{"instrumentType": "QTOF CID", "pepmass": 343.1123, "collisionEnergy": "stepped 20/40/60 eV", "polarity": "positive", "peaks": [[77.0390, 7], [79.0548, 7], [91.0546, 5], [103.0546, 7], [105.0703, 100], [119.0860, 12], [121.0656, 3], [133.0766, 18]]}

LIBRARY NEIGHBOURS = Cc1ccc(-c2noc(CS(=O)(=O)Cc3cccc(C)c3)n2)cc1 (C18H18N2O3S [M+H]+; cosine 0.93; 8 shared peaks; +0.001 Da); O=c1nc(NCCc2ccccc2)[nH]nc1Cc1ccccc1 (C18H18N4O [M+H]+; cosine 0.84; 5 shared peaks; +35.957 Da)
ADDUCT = [M+H]+
CANDIDATE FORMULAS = C9H19ClN6O6 (-1.3 ppm), C16H23O4PS (-1.3 ppm), C11H18N8OS2 (+1.5 ppm), C12H20F2N2O5S (-3.1 ppm), C18H18N2O3S (+3.5 ppm); 87 CHNOPSFCl formulas within 10 ppm
FORMULA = C18H18N2O3S
FRAGMENTS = 133.0766 C8H9N2+, 105.0703 C8H9+, 103.0546 C8H7+, 91.0546 C7H7+, 79.0548 C6H7+, 77.0390 C6H5+
GROUPS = sulfone, benzene ring
SMILES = c1ccc(C)cc1-c1noc(CS(=O)(=O)Cc2cccc(C)c2)n1
NAME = 3-(3-methylphenyl)-5-{[(3-methylphenyl)methanesulfonyl]methyl}-1,2,4-oxadiazole
